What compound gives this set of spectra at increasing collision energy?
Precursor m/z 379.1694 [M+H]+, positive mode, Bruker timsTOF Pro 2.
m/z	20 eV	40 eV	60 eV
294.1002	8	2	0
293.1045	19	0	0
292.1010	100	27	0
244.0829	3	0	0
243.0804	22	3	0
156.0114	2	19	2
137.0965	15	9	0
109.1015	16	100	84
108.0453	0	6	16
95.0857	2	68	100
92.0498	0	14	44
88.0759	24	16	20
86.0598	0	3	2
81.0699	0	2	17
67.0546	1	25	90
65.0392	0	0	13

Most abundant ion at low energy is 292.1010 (C15H18NO3S+); at high energy it is 95.0857 (C7H11+).
1. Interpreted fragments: 292.1010 C15H18NO3S+, 156.0114 C6H6NO2S+, 137.0965 C9H13O+, 109.1015 C8H13+, 95.0857 C7H11+, 92.0498 C6H6N+, 88.0759 C4H10NO+, 81.0699 C6H9+
2. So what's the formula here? C19H26N2O4S
3. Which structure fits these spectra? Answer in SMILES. O=C(CC1CC2CCC1C2)Nc1ccccc1S(=O)(=O)N1CCOCC1
4. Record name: 2-{bicyclo[2.2.1]heptan-2-yl}-N-[2-(morpholine-4-sulfonyl)phenyl]acetamide
